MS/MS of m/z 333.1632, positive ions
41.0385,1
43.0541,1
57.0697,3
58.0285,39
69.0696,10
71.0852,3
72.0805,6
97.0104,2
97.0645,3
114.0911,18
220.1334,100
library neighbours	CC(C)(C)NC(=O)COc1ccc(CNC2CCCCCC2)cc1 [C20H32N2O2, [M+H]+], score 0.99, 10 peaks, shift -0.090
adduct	[M+H]+
formula	C18H24N2O2S
fragments	220.1334 C13H18NO2+; 114.0911 C6H12NO+; 72.0805 C4H10N+; 58.0285 C2H4NO+; 57.0697 C4H9+
groups	amide, secondary amine, benzene ring, thiophene
smiles	C(NCc1cccs1)c1ccc(OCC(=O)NC(C)(C)C)cc1
instrument	Orbitrap ID-X
collision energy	stepped or merged NCE 15/20/60
